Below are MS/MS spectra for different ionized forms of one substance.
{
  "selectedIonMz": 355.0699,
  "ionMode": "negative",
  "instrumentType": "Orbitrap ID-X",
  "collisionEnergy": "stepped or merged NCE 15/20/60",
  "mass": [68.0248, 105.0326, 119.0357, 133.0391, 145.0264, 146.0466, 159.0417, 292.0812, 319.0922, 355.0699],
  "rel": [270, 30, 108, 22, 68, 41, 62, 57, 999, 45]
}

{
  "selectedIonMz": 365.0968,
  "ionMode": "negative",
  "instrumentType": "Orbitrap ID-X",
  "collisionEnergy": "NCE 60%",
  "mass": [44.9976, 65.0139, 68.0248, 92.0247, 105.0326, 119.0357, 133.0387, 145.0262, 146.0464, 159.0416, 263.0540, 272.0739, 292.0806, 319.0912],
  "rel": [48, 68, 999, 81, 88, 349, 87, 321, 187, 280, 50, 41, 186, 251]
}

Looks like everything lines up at 320.1005 from 355.0699 as [M+Cl]-, 320.0986 from 365.0968 as [M+HCOO]- neutral.
FORMULA	C14H11F3N6
FRAGMENTS	from the [M+Cl]- precursor, 319.0922 C14H10F3N6-, 159.0417 C6H3N6-, 146.0466 C6H4N5-, 68.0248 C2H2N3-
SMILES	FC(F)(F)c1cccc(CNc2cc(-n3cncn3)ncn2)c1
